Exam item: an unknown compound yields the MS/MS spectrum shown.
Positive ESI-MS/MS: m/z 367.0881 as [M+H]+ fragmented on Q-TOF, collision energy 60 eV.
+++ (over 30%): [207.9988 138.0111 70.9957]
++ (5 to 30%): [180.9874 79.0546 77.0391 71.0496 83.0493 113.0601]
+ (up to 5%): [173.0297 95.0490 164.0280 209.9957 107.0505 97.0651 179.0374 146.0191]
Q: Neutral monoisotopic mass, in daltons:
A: 366.0805
Q: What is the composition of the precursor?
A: C17H20ClN2O3S+
Q: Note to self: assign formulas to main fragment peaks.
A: 207.9988 C10H7ClNS+, 83.0493 C5H7O+, 79.0546 C6H7+, 77.0391 C6H5+, 71.0496 C4H7O+
Q: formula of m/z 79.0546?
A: C6H7+
Q: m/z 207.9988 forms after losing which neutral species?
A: C7H13NO3
Q: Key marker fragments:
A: 77.0391 = phenyl
Q: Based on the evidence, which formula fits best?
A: C17H19ClN2O3S
Q: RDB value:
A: 9
Q: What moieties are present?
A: carboxylic acid, secondary amine, benzene ring, thiazole, aryl chloride
Q: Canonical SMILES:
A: O=C(O)CC1(NCc2csc(-c3ccc(Cl)cc3)n2)CCOCC1
